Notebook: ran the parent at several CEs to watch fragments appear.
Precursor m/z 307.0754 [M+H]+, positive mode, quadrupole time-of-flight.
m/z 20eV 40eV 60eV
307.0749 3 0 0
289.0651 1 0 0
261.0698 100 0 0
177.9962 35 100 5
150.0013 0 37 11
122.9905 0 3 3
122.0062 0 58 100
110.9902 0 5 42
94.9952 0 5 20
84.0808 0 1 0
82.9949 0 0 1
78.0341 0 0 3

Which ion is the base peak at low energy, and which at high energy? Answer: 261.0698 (C13H13N2O2S+) and 122.0062 (C6H4NS+), respectively.
Fragments: 261.0698 C13H13N2O2S+, 177.9962 C8H4NO2S+, 150.0013 C7H4NOS+, 122.0062 C6H4NS+
Formula: C14H14N2O4S
Smiles: O=C(NC1(C(=O)O)CCCC1)c1ncoc1-c1cccs1
